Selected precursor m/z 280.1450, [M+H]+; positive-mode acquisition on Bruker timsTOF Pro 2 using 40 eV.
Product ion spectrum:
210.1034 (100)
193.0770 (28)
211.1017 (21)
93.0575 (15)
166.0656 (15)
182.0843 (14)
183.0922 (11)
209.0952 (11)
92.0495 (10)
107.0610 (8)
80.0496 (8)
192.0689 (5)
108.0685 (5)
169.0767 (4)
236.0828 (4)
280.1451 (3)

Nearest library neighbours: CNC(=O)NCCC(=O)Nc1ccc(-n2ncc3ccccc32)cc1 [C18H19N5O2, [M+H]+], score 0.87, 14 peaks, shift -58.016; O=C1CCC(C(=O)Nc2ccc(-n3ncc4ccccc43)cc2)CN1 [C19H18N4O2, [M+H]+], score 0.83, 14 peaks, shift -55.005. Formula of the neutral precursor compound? C17H17N3O. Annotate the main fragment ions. 210.1034 C13H12N3+, 193.0770 C13H9N2+, 93.0575 C6H7N+. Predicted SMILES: CCCC(=O)Nc1ccc(-n2ncc3ccccc32)cc1.
